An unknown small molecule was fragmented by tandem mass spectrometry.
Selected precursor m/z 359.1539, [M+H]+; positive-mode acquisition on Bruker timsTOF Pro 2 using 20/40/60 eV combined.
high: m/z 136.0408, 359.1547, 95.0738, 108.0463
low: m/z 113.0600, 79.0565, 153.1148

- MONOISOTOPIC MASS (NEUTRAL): 358.1463
- Ion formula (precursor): C18H23N4O2S+
- Which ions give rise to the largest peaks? 136.0408 C7H6NO2+; 95.0738 C6H9N+
- Fragment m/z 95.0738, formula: C6H9N+
- Precursor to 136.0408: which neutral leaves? C11H17N3S
- Based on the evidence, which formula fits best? C18H22N4O2S
- Compute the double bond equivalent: 10
- List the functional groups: amide; secondary amine; pyridine; piperidine; thiazole
- Putative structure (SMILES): Cc1cc(=O)[nH]cc1C(=O)N(Cc1nccs1)C1CC12CCNCC2
